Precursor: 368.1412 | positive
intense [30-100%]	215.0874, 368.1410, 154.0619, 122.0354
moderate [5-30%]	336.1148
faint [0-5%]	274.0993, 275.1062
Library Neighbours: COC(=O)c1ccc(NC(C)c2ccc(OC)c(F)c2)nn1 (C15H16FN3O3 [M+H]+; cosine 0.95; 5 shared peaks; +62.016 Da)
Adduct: [M+H]+
Neutral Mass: 367.1332
Formula: C20H18FN3O3
Precursor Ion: C20H19FN3O3+
Fragments: 336.1148 C19H15FN3O2+; 215.0874 C14H12FO+; 122.0354 C5H4N3O+
Smiles: COC(=O)c1ccc(NC(C)c2ccc(Oc3ccccc3)c(F)c2)nn1
Instrument: Bruker timsTOF Pro 2
Collision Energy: 20 eV
Ccs: 195.1
